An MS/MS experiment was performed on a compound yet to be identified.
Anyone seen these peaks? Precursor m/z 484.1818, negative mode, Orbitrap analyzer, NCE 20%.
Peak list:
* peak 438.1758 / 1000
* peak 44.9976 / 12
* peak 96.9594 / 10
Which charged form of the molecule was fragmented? [M+HCOO]-
Formula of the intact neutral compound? C20H24F3N5O3
Does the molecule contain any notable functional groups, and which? amide, tertiary amine, benzene ring, piperidine, trifluoromethyl
2D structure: Cn1nc(C2CCN(CC(=O)Nc3ccc(OC(F)(F)F)cc3)CC2)n(C2CC2)c1=O
